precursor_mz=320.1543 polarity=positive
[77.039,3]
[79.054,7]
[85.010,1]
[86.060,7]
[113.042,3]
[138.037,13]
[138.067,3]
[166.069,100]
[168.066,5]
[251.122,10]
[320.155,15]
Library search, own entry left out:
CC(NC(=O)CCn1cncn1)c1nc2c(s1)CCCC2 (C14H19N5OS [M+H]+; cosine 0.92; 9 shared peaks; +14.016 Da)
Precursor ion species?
[M+H]+
Which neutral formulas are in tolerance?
C7H23ClFN9S (+0.2 ppm), C15H21N5OS (+1.1 ppm), C12H19F2N5O3 (+4.5 ppm); 32 CHNOPSFCl formulas within 10 ppm
Formula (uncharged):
C15H21N5OS
Interpreted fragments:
251.122 C13H19N2OS+, 166.069 C9H12NS+, 138.037 C7H8NS+
What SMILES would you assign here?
CC(NC(=O)CCCn1cncn1)c1nc2c(s1)CCCC2
Which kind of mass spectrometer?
Bruker timsTOF Pro 2
Which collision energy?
stepped 20/40/60 eV
CCS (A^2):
169.3
